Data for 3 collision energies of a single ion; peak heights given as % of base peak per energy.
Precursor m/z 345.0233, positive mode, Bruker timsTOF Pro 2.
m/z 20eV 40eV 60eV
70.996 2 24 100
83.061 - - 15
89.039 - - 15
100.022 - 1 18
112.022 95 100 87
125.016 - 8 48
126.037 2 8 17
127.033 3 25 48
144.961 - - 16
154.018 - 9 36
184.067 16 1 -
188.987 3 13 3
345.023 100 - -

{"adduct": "[M+H]+", "fragments": "188.987 C8H7Cl2O+, 184.067 C8H12N2OS+, 127.033 C5H7N2S+, 125.016 C7H6Cl+, 112.022 C5H6NS+, 100.022 C4H6NS+", "formula": "C14H14Cl2N2O2S", "smiles": "Cc1nc(CNC(=O)C(C)Oc2cccc(Cl)c2Cl)cs1"}
